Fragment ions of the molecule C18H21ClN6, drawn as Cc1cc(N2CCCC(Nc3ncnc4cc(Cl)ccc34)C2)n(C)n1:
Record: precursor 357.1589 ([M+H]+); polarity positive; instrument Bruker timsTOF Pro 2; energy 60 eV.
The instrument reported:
- ABUNDANT [above 30% of base peak]: 83.0605 [C4H7N2+]	109.0766 [C6H9N2+]	110.0723 [C5H8N3+]	122.0718 [C6H8N3+]	124.0870 [C6H10N3+]	150.1029 [C8H12N3+]	178.1345 [C10H16N3+]	204.0327 [C10H7ClN3+]
CCS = 184.5
